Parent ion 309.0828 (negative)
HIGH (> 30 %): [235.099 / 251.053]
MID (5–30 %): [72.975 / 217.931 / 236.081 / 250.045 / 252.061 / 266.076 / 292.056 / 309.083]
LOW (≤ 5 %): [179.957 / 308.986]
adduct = [M-H]-
formula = C16H14N4OS
precursor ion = C16H13N4OS-
rdbe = 12
smiles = N#Cc1c(SCC(N)=O)nc2c(c1-c1cccnc1)CCC2
instrument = Orbitrap ID-X
collision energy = 30% (normalized)
